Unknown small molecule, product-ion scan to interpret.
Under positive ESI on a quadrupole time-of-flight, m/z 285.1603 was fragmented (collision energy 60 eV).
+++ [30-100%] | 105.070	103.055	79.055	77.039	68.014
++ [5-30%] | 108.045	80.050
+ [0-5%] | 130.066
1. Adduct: [M+H]+
2. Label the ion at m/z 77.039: C6H5+
3. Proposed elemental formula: C17H20N2O2
4. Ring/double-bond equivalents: 9
5. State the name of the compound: 3-cyclopropyl-N-ethyl-N-(2-phenylethyl)-1,2-oxazole-4-carboxamide
6. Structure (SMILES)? CCN(CCc1ccccc1)C(=O)c1conc1C1CC1
